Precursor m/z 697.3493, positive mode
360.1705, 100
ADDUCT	[2M+Na]+
FORMULA	C17H24FN3O3
INSTRUMENT	Bruker timsTOF Pro 2
COLLISION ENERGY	40 eV
CCS	273.1
